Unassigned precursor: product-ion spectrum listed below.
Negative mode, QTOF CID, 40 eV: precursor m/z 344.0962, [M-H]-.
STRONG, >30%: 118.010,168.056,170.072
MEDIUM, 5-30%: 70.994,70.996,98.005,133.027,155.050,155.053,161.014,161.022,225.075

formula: C16H13F2N5O2
smiles: O=C(c1ocnc1C(F)F)N1CCc2nc[nH]c2C1c1cccnc1
